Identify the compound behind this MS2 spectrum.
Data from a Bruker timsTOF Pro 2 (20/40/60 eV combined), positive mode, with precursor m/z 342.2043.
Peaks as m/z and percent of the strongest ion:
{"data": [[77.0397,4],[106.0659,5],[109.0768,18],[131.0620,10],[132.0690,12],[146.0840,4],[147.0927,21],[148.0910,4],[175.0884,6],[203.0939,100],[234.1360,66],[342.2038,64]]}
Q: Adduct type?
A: [M+H]+
Q: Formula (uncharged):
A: C17H23N7O
Q: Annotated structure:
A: Cc1nn(C)c(C)c1-c1cc(C(=O)N(C)C(C)c2cnn(C)c2)[nH]n1
